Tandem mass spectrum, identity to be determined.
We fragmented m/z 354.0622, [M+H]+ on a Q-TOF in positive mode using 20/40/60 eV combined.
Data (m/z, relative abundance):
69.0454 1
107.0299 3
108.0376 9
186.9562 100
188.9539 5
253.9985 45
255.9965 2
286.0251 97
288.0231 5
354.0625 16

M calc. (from [M+H]+): 354.0622 - 1.0073 = 353.0549 Da
Elemental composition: C15H17BrFN3O, +2.9 ppm, RDBE 8.
So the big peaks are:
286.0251 C12H14BrFNO+, loss of C3H4N2
253.9985 C11H10BrFN+, loss of C4H8N2O
186.9562 C7H5BrF+, loss of C8H13N3O
108.0376 C7H5F+, loss of C8H13BrN3O
Substructure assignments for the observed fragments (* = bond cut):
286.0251 *C1CC(OC)CN1Cc1cc(F)cc(Br)c1
253.9985 *C1CC(*)N(Cc2cc(F)cc(Br)c2)C1
186.9562 *Cc1cc(F)cc(Br)c1
108.0376 *Cc1cc(*)cc(F)c1
Assigned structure COC1CC(c2ncc[nH]2)N(Cc2cc(F)cc(Br)c2)C1; molecular formula C15H17BrFN3O.
